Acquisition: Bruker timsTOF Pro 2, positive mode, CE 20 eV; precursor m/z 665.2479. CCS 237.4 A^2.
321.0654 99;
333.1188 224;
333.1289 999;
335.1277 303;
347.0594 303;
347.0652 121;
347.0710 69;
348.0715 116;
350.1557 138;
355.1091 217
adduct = [2M+H]+
formula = C17H20N2O3S
